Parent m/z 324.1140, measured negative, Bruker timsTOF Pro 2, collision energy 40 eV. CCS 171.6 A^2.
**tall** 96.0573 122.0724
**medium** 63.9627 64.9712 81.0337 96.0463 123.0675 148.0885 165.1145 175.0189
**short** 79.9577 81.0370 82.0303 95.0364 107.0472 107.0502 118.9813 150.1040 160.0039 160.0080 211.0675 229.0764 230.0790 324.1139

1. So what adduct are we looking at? [M-H]-
2. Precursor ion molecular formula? C13H18N5O3S-
3. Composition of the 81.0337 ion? C5H5O-
4. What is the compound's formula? C13H19N5O3S
5. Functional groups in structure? sulfonamide
6. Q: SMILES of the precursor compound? CCc1nc2n(n1)CCCC2NS(=O)(=O)c1c(C)noc1C
7. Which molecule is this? N-{2-ethyl-5H,6H,7H,8H-[1,2,4]triazolo[1,5-a]pyridin-8-yl}-3,5-dimethyl-1,2-oxazole-4-sulfonamide
